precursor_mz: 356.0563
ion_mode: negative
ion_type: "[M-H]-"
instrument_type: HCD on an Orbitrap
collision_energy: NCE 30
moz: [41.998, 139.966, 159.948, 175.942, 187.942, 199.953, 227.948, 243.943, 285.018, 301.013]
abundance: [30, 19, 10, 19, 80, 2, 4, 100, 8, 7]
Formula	C15H17Cl2N3O3
Groups	amide; benzene ring; aryl chloride
Smiles	CCCCOc1c(Cl)cc(C(=O)Nc2nonc2CC)cc1Cl
